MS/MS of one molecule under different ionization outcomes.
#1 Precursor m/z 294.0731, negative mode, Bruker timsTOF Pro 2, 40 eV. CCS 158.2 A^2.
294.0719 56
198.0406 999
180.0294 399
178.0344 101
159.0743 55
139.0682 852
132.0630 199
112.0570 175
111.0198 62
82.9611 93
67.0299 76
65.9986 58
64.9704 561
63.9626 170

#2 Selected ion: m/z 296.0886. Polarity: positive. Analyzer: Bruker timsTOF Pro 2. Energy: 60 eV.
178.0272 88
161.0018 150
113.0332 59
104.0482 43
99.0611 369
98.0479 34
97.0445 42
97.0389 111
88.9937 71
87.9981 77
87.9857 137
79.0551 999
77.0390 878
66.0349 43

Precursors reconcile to 295.0804 from 294.0731 as [M-H]-, 295.0813 from 296.0886 as [M+H]+.
Question: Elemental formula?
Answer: C10H15F2N3O3S
Question: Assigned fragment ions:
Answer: from the [M-H]- precursor, 198.0406 C6H10F2NO2S-, 132.0630 C6H8F2N-, 112.0570 C6H7FN-, 64.9704 HO2S-, 63.9626 O2S-
Question: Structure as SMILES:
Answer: Cc1onc(N)c1S(=O)(=O)NC1CCC(F)(F)CC1
